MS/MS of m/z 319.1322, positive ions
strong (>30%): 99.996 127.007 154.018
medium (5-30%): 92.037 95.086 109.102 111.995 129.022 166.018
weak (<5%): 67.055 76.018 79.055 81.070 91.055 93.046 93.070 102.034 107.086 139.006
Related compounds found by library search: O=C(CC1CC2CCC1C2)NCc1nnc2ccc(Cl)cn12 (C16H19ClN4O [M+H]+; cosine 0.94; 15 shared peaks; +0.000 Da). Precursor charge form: [M+H]+. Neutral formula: C16H19ClN4O. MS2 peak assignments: 154.018 C6H5ClN3+, 109.102 C8H13+, 95.086 C7H11+. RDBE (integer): 9. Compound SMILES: O=C(CC1CC2CCC1C2)NCc1nnc2c(Cl)cccn12. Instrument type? Bruker timsTOF Pro 2. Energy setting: 60 eV. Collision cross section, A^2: 177.7.
